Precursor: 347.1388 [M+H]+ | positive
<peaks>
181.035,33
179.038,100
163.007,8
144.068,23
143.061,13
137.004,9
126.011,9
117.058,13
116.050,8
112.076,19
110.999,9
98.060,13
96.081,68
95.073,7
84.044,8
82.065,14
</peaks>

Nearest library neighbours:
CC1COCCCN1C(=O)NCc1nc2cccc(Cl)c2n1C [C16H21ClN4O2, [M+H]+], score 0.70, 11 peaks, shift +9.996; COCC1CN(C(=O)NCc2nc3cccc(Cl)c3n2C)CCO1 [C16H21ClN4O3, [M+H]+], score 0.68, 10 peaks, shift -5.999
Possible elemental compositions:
C16H19ClN6O (+1.8 ppm), C10H23FN4O6S (-2.1 ppm), C11H24FN2O7P (+2.9 ppm), C12H23N6O2PS (-7.4 ppm); 79 CHNOPSFCl formulas within 10 ppm
Candidate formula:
C16H19ClN6O
Major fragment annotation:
179.038 C9H8ClN2+; 144.068 C9H8N2+; 112.076 C6H10NO+; 96.081 C6H10N+; 82.065 C5H8N+
Mass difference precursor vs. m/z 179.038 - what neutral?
C7H12N4O
Functional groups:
alcohol; tertiary amine; benzene ring; pyrrolidine; imidazole; aryl chloride
Any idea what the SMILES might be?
C1N(Cc2nc3ccc(Cl)cc3n2C)CCC1(O)Cn1ccnn1
Which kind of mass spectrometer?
Bruker timsTOF Pro 2
CE:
60 eV
Collision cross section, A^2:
176.2
